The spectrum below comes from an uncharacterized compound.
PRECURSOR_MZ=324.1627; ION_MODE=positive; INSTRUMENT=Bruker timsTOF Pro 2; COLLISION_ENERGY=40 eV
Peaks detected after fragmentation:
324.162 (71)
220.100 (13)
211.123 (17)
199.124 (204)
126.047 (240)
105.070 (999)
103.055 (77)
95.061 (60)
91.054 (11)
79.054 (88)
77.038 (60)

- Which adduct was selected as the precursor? [M+H]+
- Determine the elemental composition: C18H18FN5
- Putative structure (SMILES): Fc1cnc(N2CCc3c(ncn3CCc3ccccc3)C2)nc1
